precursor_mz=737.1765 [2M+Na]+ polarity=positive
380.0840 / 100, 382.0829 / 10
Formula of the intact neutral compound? C18H16FN3O2S
Which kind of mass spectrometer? Bruker timsTOF Pro 2
Which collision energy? stepped 20/40/60 eV
CCS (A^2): 268.7
